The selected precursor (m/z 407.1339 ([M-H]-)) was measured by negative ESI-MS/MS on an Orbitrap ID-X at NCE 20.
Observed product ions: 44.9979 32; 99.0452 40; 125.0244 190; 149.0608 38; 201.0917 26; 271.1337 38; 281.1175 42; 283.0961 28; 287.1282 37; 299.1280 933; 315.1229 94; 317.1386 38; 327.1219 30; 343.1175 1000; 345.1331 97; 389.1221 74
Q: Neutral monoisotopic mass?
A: 408.1420
Q: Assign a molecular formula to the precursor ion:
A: C20H23O9-
Q: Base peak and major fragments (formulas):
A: 389.1221 C20H21O8-, 345.1331 C19H21O6-, 343.1175 C19H19O6-, 315.1229 C18H19O5-, 299.1280 C18H19O4-, 281.1175 C18H17O3-, 125.0244 C6H5O3-, 99.0452 C5H7O2-
Q: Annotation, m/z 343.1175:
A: C19H19O6-
Q: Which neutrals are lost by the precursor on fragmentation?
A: H2O (water) to 389.1221
Q: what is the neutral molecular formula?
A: C20H24O9
Q: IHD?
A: 9
Q: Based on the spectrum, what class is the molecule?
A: Prenol lipids / Terpene lactones
Q: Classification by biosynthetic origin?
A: Terpenoids / Triterpenoids / Quassinoids
Q: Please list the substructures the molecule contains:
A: lactone, ketone, alcohol
Q: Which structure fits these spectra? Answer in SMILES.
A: C=C1C(O)C2(O)OCC34C(CC5C(C)=CC(=O)C(O)C5(C)C23)OC(=O)C(O)C14O
Q: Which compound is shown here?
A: Eurycomanone
